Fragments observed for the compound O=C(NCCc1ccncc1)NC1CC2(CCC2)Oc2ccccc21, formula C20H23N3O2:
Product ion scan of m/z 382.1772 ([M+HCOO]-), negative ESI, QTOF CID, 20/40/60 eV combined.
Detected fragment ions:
mz,intensity
188.108,100
231.113,63
92.051,21
160.076,18
336.172,13
93.037,11
120.044,9
118.030,6
160.074,4
Collision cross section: 197.4
